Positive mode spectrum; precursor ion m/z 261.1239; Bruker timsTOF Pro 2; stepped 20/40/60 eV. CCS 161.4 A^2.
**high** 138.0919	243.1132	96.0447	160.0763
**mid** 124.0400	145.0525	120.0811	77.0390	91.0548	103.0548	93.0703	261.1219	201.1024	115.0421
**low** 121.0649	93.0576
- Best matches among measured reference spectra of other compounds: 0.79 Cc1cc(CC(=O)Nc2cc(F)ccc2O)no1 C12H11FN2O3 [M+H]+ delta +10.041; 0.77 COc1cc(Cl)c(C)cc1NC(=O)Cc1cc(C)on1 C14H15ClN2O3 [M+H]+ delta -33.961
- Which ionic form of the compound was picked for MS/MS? [M+H]+
- Formulas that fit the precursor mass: C7H16N8OS (-0.6 ppm), C9H19F3N2OS (-1.5 ppm), C14H16N2O3 (+2.0 ppm), C14H19ClF2 (+8.8 ppm); 18 CHNOPSFCl formulas within 10 ppm
- Based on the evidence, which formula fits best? C14H16N2O3
- Label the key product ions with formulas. 243.1132 C14H15N2O2+, 160.0763 C10H10NO+, 138.0919 C8H12NO+, 124.0400 C6H6NO2+, 96.0447 C5H6NO+
- Which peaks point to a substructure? 91.0548 = benzyl/tropylium; 77.0390 = phenyl
- Functional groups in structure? amide; phenol; benzene ring
- Canonical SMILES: CCc1ccc(O)c(NC(=O)Cc2cc(C)on2)c1
